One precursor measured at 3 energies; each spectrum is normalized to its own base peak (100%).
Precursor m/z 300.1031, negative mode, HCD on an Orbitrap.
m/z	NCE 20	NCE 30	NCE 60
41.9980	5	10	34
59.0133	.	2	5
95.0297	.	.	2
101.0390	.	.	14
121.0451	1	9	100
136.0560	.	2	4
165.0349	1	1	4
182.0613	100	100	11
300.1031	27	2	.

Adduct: [M-H]-. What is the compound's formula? C17H16FNO3. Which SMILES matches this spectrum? O=C(O)CC(NC(=O)Cc1ccccc1)c1cccc(F)c1.
